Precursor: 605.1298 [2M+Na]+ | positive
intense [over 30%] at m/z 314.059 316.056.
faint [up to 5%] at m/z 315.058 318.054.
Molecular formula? C12H18ClNO3S
Which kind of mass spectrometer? Bruker timsTOF Pro 2
Which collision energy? 20/40 eV combined
Collision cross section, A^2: 242.2
